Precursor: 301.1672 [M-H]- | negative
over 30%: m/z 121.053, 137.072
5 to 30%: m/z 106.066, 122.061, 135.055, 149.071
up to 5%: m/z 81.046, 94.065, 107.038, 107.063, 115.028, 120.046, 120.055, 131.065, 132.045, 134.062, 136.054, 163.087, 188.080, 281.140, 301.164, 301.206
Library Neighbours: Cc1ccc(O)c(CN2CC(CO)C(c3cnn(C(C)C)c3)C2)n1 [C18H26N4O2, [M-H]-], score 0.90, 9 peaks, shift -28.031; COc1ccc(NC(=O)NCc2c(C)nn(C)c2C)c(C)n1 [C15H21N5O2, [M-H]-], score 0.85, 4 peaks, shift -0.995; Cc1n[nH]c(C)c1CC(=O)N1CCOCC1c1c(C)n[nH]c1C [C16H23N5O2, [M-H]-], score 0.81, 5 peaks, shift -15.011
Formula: C16H22N4O2
Smiles: Cc1ccc(O)c(CN2CC(CO)C(c3cnn(C)c3)C2)n1
Instrument: Bruker timsTOF Pro 2
Collision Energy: 40 eV
Ccs: 174.0
